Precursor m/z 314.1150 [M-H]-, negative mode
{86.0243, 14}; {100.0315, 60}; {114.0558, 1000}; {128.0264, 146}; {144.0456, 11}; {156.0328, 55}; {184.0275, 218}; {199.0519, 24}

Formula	C16H17N3O4
Fragments	184.0275 C10H4N2O2-; 156.0328 C9H4N2O-; 114.0558 C5H8NO2-
Smiles	Cn1nc(CC(=O)N2CCCC2C(=O)O)c2ccccc2c1=O
Instrument	Bruker timsTOF Pro 2
Collision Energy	60 eV
Ccs	177.0
